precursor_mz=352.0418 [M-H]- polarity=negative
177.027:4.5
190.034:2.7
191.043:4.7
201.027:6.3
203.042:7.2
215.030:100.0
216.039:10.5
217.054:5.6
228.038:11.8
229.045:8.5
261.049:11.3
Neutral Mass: 353.0491
Formula: C14H10ClF2N5O2
Fragments: 177.027 C9H3F2N2-
Smiles: COC(=O)Cn1cc(C=C(Cl)c2nc3cc(F)c(F)cc3[nH]2)nn1
Name: methyl 2-{4-[2-chloro-2-(5,6-difluoro-1H-1,3-benzodiazol-2-yl)ethenyl]-1H-1,2,3-triazol-1-yl}acetate
Instrument: Bruker timsTOF Pro 2
Collision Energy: 40 eV
Ccs: 182.9
